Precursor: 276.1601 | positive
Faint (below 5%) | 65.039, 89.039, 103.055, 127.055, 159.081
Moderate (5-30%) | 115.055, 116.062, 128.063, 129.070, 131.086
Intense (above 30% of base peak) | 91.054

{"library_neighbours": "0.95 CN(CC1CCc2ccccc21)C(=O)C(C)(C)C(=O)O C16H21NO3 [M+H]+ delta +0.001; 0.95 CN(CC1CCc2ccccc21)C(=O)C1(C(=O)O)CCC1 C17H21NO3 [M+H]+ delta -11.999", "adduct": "[M+H]+", "candidate_formulas": "C13H22FNO4 (-1.7 ppm), C16H21NO3 (+2.5 ppm), C14H23F2NS (+3.3 ppm), C14H18FN5 (-6.5 ppm); 10 CHNOPSFCl formulas within 10 ppm", "formula": "C16H21NO3", "fragments": "131.086 C10H11+; 129.070 C10H9+; 116.062 C9H8+; 115.055 C9H7+; 91.054 C7H7+", "groups": "amide; alcohol; benzene ring; pyrrolidine", "smiles": "C1CCCc2cccc(C(=O)N3CC(O)C(CO)C3)c21", "instrument": "Bruker timsTOF Pro 2", "collision_energy": "60 eV", "ccs": "163.9"}
